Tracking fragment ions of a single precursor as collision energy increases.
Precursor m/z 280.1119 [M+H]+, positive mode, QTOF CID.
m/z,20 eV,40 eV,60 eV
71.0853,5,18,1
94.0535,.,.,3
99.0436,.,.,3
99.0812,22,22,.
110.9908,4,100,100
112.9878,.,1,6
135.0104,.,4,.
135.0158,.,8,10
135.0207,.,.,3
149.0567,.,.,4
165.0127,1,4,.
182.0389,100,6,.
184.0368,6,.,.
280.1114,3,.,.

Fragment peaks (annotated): 182.0389 C7H8N3OS+; 99.0812 C6H11O+; 71.0853 C5H11+
What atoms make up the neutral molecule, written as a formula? C13H17N3O2S
What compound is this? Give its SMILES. N(Cc1noc(-c2cccs2)n1)C(=O)CC(C)(C)C
